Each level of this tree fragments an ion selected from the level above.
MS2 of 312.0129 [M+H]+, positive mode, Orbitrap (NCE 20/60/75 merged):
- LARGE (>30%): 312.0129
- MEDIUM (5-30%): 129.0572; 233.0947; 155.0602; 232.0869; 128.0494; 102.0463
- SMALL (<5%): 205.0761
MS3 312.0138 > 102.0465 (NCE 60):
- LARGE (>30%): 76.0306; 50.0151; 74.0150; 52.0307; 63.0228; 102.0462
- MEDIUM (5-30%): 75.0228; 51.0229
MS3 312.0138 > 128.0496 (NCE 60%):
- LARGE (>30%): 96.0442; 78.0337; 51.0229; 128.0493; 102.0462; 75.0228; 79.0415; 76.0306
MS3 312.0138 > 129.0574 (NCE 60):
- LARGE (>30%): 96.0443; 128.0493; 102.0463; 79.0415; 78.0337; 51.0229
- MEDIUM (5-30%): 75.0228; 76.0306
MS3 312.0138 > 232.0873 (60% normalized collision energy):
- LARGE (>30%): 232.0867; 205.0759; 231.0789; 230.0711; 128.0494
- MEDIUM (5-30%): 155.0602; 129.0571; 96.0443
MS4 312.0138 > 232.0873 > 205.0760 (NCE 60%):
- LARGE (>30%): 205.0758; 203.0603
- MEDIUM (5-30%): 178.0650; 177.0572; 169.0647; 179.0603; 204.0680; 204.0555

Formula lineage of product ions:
C15H11BrN3+ -(BrH)-> C15H10N3+ -(CHN)-> C14H9N2+
1. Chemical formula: C15H10BrN3
2. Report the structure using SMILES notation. Brc1cc(-c2ccccn2)nc(-c2ccccn2)c1
3. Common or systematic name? 4'-Bromo-2,2':6',2''-terpyridine
